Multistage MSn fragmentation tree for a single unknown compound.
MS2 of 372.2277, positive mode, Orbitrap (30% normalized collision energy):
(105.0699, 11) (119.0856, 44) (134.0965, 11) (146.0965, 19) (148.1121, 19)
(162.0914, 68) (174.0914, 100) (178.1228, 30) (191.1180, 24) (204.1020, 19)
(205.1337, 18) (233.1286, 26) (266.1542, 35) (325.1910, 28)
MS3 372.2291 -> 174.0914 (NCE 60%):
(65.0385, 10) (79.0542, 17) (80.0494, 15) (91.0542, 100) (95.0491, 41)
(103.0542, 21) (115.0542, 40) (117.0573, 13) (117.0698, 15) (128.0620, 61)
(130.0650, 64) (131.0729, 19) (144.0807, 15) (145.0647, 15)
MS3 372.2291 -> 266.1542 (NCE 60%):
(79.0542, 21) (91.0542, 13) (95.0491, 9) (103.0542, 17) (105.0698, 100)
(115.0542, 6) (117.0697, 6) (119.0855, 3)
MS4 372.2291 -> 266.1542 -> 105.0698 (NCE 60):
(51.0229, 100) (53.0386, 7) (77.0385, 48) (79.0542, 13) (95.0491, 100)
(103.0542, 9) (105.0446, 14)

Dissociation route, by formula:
C21H30N3O3+ -(C10H18N2O2)-> C11H12NO+
C21H30N3O3+ -(C3H10N2O2)-> C18H20NO+ -(C10H11NO)-> C8H9+
{"adduct": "[M+H]+", "formula": "C21H29N3O3", "smiles": "CC(=O)NCC12CC(C(=O)NCCc3ccccc3)(C1)C1(CCNCC1)O2"}
